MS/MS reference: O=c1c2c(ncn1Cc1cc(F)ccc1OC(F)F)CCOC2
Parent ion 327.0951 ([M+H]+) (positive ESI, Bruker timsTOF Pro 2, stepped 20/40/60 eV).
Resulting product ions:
127.036 100 C7H5F2+
327.096 74 C15H14F3N2O3+
175.037 50 C8H6F3O+
109.045 22 C7H6F+
125.040 17 C7H6FO+
101.020 9
107.029 7 C7H4F+
77.039 3 C6H5+
Ion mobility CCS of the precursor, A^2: 168.1
